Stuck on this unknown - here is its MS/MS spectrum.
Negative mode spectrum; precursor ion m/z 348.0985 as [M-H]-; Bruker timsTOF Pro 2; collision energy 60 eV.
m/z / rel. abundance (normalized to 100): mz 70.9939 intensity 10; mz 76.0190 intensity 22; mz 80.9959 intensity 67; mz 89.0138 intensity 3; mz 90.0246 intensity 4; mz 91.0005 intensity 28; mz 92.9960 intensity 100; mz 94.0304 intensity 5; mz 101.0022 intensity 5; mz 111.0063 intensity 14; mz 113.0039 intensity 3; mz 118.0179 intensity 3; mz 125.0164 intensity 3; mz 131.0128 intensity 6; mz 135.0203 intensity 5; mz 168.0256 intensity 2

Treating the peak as [M-H]- leaves a neutral of 348.0985 + 1.0073 = 349.1058 Da.
Candidate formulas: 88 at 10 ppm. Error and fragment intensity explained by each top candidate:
C16H19ClF3NO2 +0.4 ppm, 98%
C15H19F3NO3P +0.9 ppm, 99%
C14H15F4N3O3 +2.4 ppm, 99%
C14H18F3N3O2S -4.0 ppm, 99%
Tie-break: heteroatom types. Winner C14H15F4N3O3 (+2.4 ppm, RDBE 7); runner-up C15H19F3NO3P needs more element kinds.
Candidate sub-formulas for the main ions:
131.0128 C3H3F4O-, loss of C11H11N3O2
111.0063 C3H2F3O-, loss of C11H12FN3O2
101.0022 C2HF4-, loss of C12H13N3O3
92.9960 C3F3-, loss of C11H14FN3O3
91.0005 C3HF2O-, loss of C11H13F2N3O2
80.9959 C2F3-, loss of C12H14FN3O3
76.0190 C5H2N-, loss of C9H12F4N2O3
Fragments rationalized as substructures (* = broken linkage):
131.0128 *OCC(F)(F)C(F)F
101.0022 *C(F)(F)C(F)F
76.0190 *c1ccc(*)nc1
Identified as N-(1-methyl-5-oxopyrrolidin-3-yl)-6-(2,2,3,3-tetrafluoropropoxy)pyridine-3-carboxamide (C14H15F4N3O3); SMILES: CN1CC(NC(=O)c2ccc(OCC(F)(F)C(F)F)nc2)CC1=O
